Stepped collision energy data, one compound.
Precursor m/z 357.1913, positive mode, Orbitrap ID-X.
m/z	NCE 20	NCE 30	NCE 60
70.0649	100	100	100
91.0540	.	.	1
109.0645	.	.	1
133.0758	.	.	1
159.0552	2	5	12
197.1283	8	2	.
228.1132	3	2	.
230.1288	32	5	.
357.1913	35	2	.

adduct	[M+H]+
fragments	230.1288 C13H16N3O+; 159.0552 C9H7N2O+; 70.0649 C4H8N+
formula	C19H24N4O3
smiles	Cc1cccc(-c2noc(C3CCCN3C(=O)NCC3CCCO3)n2)c1
name	2-[3-(3-METHYLPHENYL)-1,2,4-OXADIAZOL-5-YL]-N-[(OXOLAN-2-YL)METHYL]PYRROLIDINE-1-CARBOXAMIDE
